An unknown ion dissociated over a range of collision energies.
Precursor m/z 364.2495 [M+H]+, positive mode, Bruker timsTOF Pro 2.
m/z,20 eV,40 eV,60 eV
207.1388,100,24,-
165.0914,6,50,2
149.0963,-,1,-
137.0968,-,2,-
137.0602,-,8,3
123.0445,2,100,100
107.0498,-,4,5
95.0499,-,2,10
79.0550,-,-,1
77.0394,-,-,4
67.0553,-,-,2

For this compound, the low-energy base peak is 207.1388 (C13H19O2+) and the high-energy base peak is 123.0445 (C7H7O2+).
1. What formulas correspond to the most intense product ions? 207.1388 C13H19O2+; 165.0914 C10H13O2+; 123.0445 C7H7O2+
2. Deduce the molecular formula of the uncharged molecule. C21H33NO4
3. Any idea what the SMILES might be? CCCOc1ccc(CN2CCOC3(CCOCC3)C2)c(OCCC)c1
4. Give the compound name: 4-[(2,4-dipropoxyphenyl)methyl]-1,9-dioxa-4-azaspiro[5.5]undecane
